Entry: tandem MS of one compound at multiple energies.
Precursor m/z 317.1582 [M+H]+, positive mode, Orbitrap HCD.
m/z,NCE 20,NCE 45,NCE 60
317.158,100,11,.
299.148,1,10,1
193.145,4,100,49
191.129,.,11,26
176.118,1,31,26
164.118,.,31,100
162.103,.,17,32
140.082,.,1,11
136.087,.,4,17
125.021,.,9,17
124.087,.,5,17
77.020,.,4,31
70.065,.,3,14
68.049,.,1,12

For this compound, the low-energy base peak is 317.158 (C14H20F3N4O+) and the high-energy base peak is 164.118 (C9H14N3+).
1. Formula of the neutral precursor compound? C14H19F3N4O
2. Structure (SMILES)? O=C(CCC(F)(F)F)N1CCCC(c2n[nH]c(C3CC3)n2)C1
